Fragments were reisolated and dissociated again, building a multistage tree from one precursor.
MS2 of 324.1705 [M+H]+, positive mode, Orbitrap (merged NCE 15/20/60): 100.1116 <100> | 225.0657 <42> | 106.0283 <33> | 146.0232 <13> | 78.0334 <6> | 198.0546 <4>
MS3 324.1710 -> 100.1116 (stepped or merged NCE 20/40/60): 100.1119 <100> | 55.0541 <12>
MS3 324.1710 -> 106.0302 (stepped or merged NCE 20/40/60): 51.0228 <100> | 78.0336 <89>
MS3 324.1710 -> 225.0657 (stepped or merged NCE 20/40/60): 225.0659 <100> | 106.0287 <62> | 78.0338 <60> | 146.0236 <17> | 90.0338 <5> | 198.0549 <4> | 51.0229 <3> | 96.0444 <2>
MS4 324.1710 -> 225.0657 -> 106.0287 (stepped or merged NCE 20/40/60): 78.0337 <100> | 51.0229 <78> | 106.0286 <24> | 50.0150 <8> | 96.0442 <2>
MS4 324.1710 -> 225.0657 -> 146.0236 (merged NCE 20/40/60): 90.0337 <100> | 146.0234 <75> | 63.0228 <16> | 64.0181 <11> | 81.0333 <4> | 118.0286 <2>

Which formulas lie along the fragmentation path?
C19H22N3O2+ -(C13H8N2O2)-> C6H14N+
C19H22N3O2+ -(C6H13N)-> C13H9N2O2+ -(C7H5NO)-> C6H4NO+
C19H22N3O2+ -(C6H13N)-> C13H9N2O2+ -(C5H5N)-> C8H4NO2+
Q: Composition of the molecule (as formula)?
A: C19H21N3O2
Q: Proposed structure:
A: CC1CCN(C(=O)c2ccccc2NC(=O)c2cccnc2)CC1
